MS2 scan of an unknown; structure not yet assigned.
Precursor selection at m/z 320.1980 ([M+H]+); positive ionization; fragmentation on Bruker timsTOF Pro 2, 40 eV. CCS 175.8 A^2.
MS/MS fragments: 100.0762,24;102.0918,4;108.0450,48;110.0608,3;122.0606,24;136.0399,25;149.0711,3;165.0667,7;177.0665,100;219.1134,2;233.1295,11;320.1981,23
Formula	C17H25N3O3
Smiles	Cn1c(C(=O)N2CCCC(CN3CCOCC3)C2)cccc1=O
